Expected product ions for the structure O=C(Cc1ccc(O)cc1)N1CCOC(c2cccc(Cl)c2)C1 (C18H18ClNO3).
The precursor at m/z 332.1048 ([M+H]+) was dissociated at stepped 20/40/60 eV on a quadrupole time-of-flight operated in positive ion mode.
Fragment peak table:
+++, over 30%: 332.105 [C18H19ClNO3+], 198.069 [C10H13ClNO+], 107.049 [C7H7O+]. ++, 5 to 30%: 180.060 [C10H11ClN+], 179.071 [C10H11O3+], 77.039 [C6H5+]. +, up to 5%: 130.066 [C9H8N+].
CCS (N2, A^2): 182.1
